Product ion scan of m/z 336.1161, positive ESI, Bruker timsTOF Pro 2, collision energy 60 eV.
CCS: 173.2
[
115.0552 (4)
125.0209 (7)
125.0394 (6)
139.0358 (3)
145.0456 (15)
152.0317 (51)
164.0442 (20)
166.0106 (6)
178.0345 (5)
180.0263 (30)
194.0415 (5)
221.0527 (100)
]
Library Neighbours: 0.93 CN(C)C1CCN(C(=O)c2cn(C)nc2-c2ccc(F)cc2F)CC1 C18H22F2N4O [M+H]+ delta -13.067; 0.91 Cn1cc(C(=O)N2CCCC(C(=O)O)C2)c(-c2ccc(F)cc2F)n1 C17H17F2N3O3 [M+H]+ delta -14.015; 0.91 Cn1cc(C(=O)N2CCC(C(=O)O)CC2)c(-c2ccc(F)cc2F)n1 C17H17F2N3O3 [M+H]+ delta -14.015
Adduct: [M+H]+
Neutral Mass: 335.1081
Formula: C16H15F2N3O3
Fragments: 221.0527 C11H7F2N2O+; 178.0345 C9H4F2N2+; 164.0442 C7H6N3O2+
Smiles: Cn1cc(C(=O)N2CCC(C(=O)O)C2)c(-c2ccc(F)cc2F)n1
